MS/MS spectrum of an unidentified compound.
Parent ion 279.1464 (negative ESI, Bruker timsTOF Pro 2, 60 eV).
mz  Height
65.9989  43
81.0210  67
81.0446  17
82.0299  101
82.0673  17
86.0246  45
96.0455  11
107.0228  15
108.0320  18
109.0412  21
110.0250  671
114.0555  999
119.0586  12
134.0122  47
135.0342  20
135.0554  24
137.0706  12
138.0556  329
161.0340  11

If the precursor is [M-H]-, then M = 279.1464 + 1.0073 = 280.1537 Da.
Accurate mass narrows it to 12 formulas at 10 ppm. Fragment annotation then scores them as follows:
C13H20N4O3 +0.5 ppm, 100%
C8H21ClN8O +3.5 ppm, 91%
C10H21FN4O4 -3.6 ppm, 51%
C11H25N2O4P -5.4 ppm, 53%
C11H19F3N4O +9.2 ppm, 95%
Fragment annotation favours C13H20N4O3, with a +0.5 ppm error and RDBE of 6.
Observed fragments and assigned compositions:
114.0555 C5H8NO2-, loss of C8H11N3O
110.0250 C5H4NO2-, loss of C8H15N3O
86.0246 C3H4NO2-, loss of C10H15N3O
82.0299 C4H4NO-, loss of C9H15N3O2
81.0210 C2HN4-, loss of C11H18O3
65.9989 C3NO-, loss of C10H19N3O2
Record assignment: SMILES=CC(C)CCn1cc(C(=O)N2CCCC2C(=O)O)nn1; formula=C13H20N4O3
